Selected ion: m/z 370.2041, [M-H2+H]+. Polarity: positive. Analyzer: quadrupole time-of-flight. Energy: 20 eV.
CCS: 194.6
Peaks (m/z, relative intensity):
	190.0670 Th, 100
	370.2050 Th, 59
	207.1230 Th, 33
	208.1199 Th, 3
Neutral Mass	371.2121
Formula	C20H26FN5O
Precursor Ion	C20H25FN5O+
Smiles	CC(C)(NC(=O)C1CCN(c2ccccc2F)C1)c1nnc2n1CCCC2
Name	1-(2-fluorophenyl)-N-(2-{5H,6H,7H,8H-[1,2,4]triazolo[4,3-a]pyridin-3-yl}propan-2-yl)pyrrolidine-3-carboxamide
